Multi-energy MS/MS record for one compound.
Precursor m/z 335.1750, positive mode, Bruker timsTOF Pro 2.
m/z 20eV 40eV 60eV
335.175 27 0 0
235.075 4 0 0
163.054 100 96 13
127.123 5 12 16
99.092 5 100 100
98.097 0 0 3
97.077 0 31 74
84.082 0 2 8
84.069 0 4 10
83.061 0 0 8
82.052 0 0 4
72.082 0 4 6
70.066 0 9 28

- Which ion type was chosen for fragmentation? [M+H]+
- Fragment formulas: 127.123 C7H15N2+; 99.092 C5H11N2+; 97.077 C5H9N2+; 84.069 C4H8N2+; 70.066 C4H8N+
- Anyone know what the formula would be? C13H26N4O4S
- Structure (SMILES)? C1CN(C)CCN1S(=O)(=O)N1CCN(C(CC)C(=O)O)CC1
